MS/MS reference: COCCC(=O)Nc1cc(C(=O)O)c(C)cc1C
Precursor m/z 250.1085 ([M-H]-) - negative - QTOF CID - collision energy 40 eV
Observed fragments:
102.0562 100 C4H8NO2-
120.0785 19
130.0672 11 C9H8N-
144.0811 15 C10H10N-
146.0609 25 C9H8NO-
156.0822 8 C11H10N-
